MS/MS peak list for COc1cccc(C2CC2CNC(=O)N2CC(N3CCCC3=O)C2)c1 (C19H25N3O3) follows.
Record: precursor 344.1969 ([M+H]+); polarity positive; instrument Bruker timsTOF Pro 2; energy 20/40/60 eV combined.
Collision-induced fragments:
86.0603 107 C4H8NO+
91.0549 216 C7H7+
121.0656 175 C8H9O+
124.0766 311 C7H10NO+
131.0498 123 C9H7O+
141.1031 311 C7H13N2O+
146.0732 232 C8H8N3+
161.0968 516 C11H13O+
167.0822 262 C8H11N2O2+
184.1090 185 C8H14N3O2+
344.1976 999 C19H26N3O3+
CCS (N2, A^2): 179.6
